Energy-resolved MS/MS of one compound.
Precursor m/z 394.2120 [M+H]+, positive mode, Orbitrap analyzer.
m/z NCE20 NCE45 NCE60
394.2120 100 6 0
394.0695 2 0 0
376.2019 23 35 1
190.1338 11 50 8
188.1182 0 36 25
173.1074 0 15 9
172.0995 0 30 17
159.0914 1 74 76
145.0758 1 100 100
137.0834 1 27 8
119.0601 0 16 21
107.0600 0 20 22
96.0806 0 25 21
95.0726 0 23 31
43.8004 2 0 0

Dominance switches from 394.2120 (C23H28N3O3+) to 145.0758 (C9H9N2+) across the collision energy range.
Q: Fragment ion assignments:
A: 376.2019 C23H26N3O2+, 190.1338 C11H16N3+, 188.1182 C11H14N3+, 173.1074 C11H13N2+, 172.0995 C11H12N2+, 159.0914 C10H11N2+, 145.0758 C9H9N2+, 137.0834 C8H11NO+
Q: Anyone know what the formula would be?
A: C23H27N3O3
Q: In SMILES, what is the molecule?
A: CC1(C)Cc2cccc(OCC(=O)N3CCC4CN(c5ccccn5)CC43)c2O1
